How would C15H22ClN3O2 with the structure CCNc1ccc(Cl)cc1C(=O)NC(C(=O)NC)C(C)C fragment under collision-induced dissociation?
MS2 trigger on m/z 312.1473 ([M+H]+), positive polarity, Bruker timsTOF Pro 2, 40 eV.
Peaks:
182.0373 25
164.0267 100
147.0683 2
140.0272 4
